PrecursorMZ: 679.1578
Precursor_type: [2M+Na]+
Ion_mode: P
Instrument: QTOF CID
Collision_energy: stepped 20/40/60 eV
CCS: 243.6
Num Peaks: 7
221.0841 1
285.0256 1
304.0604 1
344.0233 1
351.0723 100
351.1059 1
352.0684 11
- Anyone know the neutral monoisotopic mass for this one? 328.0835
- Neutral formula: C15H12F4N2O2
